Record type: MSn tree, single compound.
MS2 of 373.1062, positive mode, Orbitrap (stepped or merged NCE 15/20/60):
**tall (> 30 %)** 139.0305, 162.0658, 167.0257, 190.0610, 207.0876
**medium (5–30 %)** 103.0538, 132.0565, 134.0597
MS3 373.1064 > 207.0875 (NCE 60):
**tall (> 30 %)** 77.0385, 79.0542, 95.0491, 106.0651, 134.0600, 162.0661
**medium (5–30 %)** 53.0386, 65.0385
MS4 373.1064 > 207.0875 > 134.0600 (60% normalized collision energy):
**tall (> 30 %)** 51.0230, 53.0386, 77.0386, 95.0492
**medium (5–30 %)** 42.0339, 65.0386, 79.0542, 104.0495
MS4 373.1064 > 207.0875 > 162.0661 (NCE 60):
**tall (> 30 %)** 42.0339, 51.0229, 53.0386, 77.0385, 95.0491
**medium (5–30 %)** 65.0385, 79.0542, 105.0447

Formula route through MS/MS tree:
C18H18ClN4O3+ -(C9H7ClO)-> C9H11N4O2+ -(CH3N3O)-> C8H8NO+
C18H18ClN4O3+ -(C9H7ClO)-> C9H11N4O2+ -(CH3NO)-> C8H8N3O+
ADDUCT: [M+H]+
FORMULA: C18H17ClN4O3
SMILES: Cc1nc2cc[nH]n2c(=O)c1CC(=O)NC1CCOc2c(Cl)cccc21
